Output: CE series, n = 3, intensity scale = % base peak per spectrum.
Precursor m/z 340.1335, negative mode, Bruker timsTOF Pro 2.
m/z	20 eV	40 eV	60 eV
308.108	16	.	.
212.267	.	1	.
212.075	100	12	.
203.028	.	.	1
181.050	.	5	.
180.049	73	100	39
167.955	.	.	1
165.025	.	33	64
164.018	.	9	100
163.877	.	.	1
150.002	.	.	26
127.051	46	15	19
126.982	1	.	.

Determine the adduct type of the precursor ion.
[M-H]-
For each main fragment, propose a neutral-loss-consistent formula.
308.108 C14H18N3O3S-, 212.075 C10H14NO2S-, 180.049 C9H10NOS-, 150.002 C7H4NOS-, 127.051 C5H7N2O2-
Based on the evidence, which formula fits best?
C15H23N3O4S
Structural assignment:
N(CC)C(=O)CNC(=O)Nc1sc(C(C)(C)C)cc1C(=O)OC
